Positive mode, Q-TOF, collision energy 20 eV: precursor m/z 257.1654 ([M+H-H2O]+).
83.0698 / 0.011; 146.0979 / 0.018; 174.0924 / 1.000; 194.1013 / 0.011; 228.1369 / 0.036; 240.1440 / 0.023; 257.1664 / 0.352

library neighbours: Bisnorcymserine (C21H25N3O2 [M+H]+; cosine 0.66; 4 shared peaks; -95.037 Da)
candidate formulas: C9H22N8S (-0.5 ppm), C16H22N2O2 (+2.0 ppm), C14H27O3P (-4.0 ppm), C11H23ClN6 (+5.2 ppm), C11H22F4N2O (+6.8 ppm); 8 CHNOPSFCl formulas within 10 ppm
formula: C16H22N2O2
rdbe: 7
smiles: O=C1CCCN1c1cccc(CNCC2(O)CCC2)c1
